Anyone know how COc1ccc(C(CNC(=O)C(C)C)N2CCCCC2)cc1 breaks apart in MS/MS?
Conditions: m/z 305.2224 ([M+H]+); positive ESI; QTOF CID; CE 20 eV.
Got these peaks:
abundant (above 30% of base peak): 150.0919 [C9H12NO+],220.1340 [C13H18NO2+]
less abundant (5-30%): 86.0969 [C5H12N+],305.2230 [C18H29N2O2+]
Ion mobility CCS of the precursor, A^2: 176.3
